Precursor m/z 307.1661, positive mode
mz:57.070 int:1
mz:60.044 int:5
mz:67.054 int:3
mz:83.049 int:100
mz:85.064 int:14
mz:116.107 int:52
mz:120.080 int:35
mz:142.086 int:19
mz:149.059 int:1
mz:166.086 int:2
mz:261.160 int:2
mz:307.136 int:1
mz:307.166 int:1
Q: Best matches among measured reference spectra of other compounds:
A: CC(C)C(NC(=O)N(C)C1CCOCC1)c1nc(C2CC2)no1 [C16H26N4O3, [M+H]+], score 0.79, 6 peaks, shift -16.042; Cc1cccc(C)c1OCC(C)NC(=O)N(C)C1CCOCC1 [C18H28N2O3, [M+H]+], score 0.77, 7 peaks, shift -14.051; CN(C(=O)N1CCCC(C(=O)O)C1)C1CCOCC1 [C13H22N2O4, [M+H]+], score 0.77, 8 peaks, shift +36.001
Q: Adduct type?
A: [M+H]+
Q: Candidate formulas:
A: C9H22N8O2S (+0.6 ppm), C9H19F5N6 (-1.0 ppm), C16H22N2O4 (+2.8 ppm), C14H27FN2S2 (-3.7 ppm); 11 CHNOPSFCl formulas within 5 ppm
Q: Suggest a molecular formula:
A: C16H22N2O4
Q: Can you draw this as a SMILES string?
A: Cc1cccc(C(NC(=O)N(C)C2CCOCC2)C(=O)O)c1
Q: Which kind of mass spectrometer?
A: Orbitrap ID-X
Q: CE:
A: NCE 20
